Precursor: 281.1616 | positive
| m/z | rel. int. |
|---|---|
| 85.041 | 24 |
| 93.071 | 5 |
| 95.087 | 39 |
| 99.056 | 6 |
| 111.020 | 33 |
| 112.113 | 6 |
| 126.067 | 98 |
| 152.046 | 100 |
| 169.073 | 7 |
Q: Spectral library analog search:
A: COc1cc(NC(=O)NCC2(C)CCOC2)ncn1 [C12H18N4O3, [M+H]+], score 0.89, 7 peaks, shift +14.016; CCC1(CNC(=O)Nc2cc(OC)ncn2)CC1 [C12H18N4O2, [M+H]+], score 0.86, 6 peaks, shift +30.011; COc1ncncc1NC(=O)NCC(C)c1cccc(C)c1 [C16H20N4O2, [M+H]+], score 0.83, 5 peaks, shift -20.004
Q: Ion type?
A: [M+H]+
Q: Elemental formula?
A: C13H20N4O3
Q: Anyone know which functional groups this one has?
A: alcohol, methoxy, urea, pyrimidine
Q: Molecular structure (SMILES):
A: COc1cc(NC(=O)NCC2(O)CCCCC2)ncn1
Q: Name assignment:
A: 1-[(1-hydroxycyclohexyl)methyl]-3-(6-methoxypyrimidin-4-yl)urea
Q: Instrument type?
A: Bruker timsTOF Pro 2
Q: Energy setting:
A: 40 eV
Q: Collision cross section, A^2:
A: 166.7
